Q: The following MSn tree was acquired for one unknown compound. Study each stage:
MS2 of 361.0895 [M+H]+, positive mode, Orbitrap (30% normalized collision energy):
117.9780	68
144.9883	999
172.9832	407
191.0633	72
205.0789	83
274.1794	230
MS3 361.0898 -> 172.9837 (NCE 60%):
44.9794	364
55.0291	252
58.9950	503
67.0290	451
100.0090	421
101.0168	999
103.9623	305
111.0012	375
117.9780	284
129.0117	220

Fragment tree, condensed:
C15H17N6OS2+ -(C10H12N4)-> C5H5N2OS2+
So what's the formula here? C15H16N6OS2
State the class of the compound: Azoles / Tetrazoles
What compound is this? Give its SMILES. c1cnc(NC(=O)CSc2nnnn2-c2c(C)cc(C)cc2C)s1
